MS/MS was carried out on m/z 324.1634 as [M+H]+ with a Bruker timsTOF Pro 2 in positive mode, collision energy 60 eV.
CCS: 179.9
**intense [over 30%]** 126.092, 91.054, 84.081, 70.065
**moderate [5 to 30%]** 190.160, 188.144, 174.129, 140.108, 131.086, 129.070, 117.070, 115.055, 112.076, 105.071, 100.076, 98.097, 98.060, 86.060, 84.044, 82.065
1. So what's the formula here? C17H25NO3S
2. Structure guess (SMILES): CC(C(=O)N1CCC(CCc2ccccc2)CC1)S(C)(=O)=O
